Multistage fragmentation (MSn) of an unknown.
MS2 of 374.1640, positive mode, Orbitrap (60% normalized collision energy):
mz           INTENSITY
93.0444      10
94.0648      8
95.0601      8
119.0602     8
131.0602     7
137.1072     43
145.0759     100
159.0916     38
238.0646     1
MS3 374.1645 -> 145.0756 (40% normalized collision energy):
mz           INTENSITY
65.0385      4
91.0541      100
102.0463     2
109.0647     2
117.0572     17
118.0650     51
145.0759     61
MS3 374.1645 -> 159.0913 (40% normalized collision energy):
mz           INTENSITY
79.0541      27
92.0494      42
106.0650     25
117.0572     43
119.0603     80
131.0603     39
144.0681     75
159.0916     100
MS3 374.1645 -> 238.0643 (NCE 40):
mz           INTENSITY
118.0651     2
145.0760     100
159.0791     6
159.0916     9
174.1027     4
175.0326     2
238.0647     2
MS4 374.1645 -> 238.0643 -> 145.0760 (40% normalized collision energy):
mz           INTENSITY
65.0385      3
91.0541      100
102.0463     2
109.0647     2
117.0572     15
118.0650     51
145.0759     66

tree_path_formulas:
C18H24N5O2S+ -(C9H15N3O2S)-> C9H9N2+
C18H24N5O2S+ -(C8H13N3O2S)-> C10H11N2+
C18H24N5O2S+ -(C8H12N2)-> C10H12N3O2S+ -(CH3NO2S)-> C9H9N2+
Adduct	[M+H]+
Formula	C18H23N5O2S
Smiles	Cn1nc2c(c1S(=O)(=O)NCCc1nn(C)c3ccccc13)CCCC2
